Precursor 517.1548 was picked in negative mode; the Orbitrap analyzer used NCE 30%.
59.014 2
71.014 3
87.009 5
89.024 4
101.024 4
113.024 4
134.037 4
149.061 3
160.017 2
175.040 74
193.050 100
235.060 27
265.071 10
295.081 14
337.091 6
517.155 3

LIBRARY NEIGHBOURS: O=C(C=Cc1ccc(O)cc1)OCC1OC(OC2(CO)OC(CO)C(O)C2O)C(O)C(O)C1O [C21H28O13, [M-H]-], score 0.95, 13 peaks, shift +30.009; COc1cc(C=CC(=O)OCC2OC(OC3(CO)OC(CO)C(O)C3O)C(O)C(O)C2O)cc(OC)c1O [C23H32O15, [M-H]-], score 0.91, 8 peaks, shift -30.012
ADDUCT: [M-H]-
CANDIDATE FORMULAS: C17H31ClN4O12 (-1.2 ppm), C22H30O14 (-2.9 ppm), C18H32ClF5N2O5S (-3.8 ppm), C20H31N4O8PS (+4.0 ppm); 249 CHNOPSFCl formulas within 5 ppm
FORMULA: C22H30O14
CLASS: Cinnamic acids and derivatives / Hydroxycinnamic acids and derivatives
GROUPS: ester, phenol, alcohol, methoxy, glycoside, benzene ring
SMILES: COc1cc(C=CC(=O)OCC2OC(OC3(CO)OC(CO)C(O)C3O)C(O)C(O)C2O)ccc1O
NAME: Arillatose B
REPORTED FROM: Beta vulgaris
